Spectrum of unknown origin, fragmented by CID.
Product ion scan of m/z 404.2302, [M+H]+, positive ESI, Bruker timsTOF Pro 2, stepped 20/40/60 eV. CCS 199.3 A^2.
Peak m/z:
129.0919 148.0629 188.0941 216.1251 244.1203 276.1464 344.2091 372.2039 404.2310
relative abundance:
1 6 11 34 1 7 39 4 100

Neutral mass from [M+H]+: 404.2302 - 1.0073 = 403.2229 Da.
My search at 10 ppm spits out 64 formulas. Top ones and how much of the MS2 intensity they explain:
C17H30FN5O5 -0.4 ppm, 100%
C18H34N3O5P -1.7 ppm, 100%
C20H29N5O4 +2.4 ppm, 100%
Parsimony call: C20H29N5O4 (+2.4 ppm, RDBE 9) beats C17H30FN5O5, which covers the fragments equally but needs more heteroatom kinds.
Annotated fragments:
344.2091 C18H26N5O2+, loss of C2H4O2
276.1464 C13H18N5O2+, loss of C7H12O2
216.1251 C11H14N5+, loss of C9H16O4
188.0941 C9H10N5+, loss of C11H20O4
148.0629 C6H6N5+, loss of C14H24O4
Identity: methyl 1-(9-{[4-(hydroxymethyl)oxan-4-yl]methyl}-9H-purin-6-yl)-3-methylpiperidine-3-carboxylate, C20H29N5O4, structure COC(=O)C1(C)CCCN(c2ncnc3c2ncn3CC2(CO)CCOCC2)C1.
